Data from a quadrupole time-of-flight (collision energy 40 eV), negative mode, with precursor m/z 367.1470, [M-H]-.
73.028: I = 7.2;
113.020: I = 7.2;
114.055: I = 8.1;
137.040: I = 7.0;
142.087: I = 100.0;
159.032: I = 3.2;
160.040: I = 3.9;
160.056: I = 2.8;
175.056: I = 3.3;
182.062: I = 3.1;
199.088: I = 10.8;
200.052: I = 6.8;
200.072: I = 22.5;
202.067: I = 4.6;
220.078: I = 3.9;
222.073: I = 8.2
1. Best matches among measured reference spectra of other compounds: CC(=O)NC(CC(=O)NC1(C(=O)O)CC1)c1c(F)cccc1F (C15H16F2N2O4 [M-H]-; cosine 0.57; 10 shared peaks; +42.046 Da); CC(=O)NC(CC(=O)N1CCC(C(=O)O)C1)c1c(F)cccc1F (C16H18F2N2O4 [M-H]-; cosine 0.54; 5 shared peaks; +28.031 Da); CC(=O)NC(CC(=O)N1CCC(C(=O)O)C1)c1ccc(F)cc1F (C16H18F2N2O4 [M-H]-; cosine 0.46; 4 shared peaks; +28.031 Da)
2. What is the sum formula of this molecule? C18H22F2N2O4
3. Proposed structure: CC(=O)NC(CC(=O)N(CC(C)C(=O)O)C1CC1)c1c(F)cccc1F
